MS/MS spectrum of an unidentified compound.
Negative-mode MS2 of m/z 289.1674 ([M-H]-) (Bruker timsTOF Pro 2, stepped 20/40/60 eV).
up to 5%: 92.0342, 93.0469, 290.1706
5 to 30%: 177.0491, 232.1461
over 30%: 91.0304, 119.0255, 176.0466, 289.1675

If [M-H]- is correct, the neutral compound is 289.1674 + 1.0073 = 290.1747 Da.
10 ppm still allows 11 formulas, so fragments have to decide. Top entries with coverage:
C8H22N10S -1.0 ppm, 69%
C15H22N4O2 +1.4 ppm, 95%
C10H23ClN8 +4.3 ppm, 78%
We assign C15H22N4O2, which fits the MS/MS peaks best (+1.4 ppm; RDBE = 7).
Peak-by-peak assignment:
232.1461 C13H18N3O-, loss of C2H3NO
176.0466 C8H6N3O2-, loss of C7H15N
119.0255 C6H3N2O-, loss of C9H18N2O
91.0304 C5H3N2-, loss of C10H18N2O2
Fragments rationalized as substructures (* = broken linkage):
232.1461 *c1cccc(NC(=O)N2CCCCCCC2)n1
176.0466 *C(=O)Nc1cccc(C(=O)NC)n1
91.0304 *Nc1cccc(*)n1
Record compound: N-[6-(methylcarbamoyl)pyridin-2-yl]azocane-1-carboxamide [C15H22N4O2] CNC(=O)c1cccc(NC(=O)N2CCCCCCC2)n1
